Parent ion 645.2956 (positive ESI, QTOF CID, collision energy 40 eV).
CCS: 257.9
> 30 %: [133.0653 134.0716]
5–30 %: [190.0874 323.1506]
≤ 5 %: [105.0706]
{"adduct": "[2M+H]+", "formula": "C18H18N4O2", "fragments": "323.1506 C18H19N4O2+, 190.0874 C11H12NO2+, 134.0716 C7H8N3+, 133.0653 C9H9O+", "smiles": "Cc1cccc(C)c1C(=O)NCC(=O)Nc1ccc2c[nH]nc2c1", "name": "2-[(2,6-dimethylphenyl)formamido]-N-(2H-indazol-6-yl)acetamide"}
